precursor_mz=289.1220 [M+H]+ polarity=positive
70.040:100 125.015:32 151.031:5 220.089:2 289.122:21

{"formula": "C15H17ClN4", "diagnostic_ions": "125.015 = chlorobenzyl", "rdbe": "9", "class": "Halobenzenes", "smiles": "CCCCC(C#N)(Cn1cncn1)c1ccc(Cl)cc1", "name": "Myclobutanil", "instrument": "Orbitrap ID-X", "collision_energy": "stepped or merged NCE 20/30/60"}
